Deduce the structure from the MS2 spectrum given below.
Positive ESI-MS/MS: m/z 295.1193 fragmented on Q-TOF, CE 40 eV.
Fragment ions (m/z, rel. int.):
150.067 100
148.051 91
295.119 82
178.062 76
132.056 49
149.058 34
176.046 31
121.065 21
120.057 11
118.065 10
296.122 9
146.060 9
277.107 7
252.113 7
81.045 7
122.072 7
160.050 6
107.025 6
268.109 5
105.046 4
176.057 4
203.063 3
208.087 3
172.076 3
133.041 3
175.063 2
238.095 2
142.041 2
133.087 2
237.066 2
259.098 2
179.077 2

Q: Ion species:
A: [M+H]+
Q: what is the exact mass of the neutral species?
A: 294.1117
Q: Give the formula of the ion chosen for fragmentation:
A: C16H15N4O2+
Q: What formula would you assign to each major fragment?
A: 178.062 C8H8N3O2+, 176.046 C8H6N3O2+, 150.067 C7H8N3O+, 148.051 C7H6N3O+, 146.060 C9H8NO+, 132.056 C7H6N3+, 120.057 C6H6N3+, 118.065 C8H8N+
Q: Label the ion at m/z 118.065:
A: C8H8N+
Q: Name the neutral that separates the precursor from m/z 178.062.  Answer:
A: C8H7N
Q: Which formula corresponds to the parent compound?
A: C16H14N4O2
Q: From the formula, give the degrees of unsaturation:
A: 12
Q: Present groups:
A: amide, benzene ring, pyridine, imidazole
Q: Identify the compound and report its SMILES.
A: Cn1cnc2[nH]c(=O)cc(C(=O)N3Cc4ccccc4C3)c21
